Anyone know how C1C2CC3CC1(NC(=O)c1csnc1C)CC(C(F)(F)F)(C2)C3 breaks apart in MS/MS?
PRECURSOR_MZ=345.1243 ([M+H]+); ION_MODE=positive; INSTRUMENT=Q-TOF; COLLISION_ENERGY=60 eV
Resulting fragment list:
strong (>30%): 100.022 [C4H6NS+] / 127.036 [C7H5F2+] / 141.051 [C8H7F2+] / 147.042 [C7H6F3+] / 161.058 [C8H8F3+] / 203.105 [C11H14F3+] | medium (5-30%): 91.055 / 107.085 / 135.042 / 149.058 [C7H8F3+] / 155.067 [C9H9F2+] / 175.073 [C9H10F3+]
Ion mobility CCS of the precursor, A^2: 183.6
